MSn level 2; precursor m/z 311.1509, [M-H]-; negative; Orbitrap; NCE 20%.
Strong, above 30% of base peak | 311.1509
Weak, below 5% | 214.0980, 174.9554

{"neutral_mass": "312.1586", "formula": "C17H20N4O2", "precursor_ion": "C17H19N4O2-", "smiles": "c1(-c2nc(=O)cc(CC)[nH]2)cccc(NC(=O)C2CCCN2)c1", "name": "N-[3-(4-ethyl-6-oxo-1,6-dihydropyrimidin-2-yl)phenyl]pyrrolidine-2-carboxamide"}
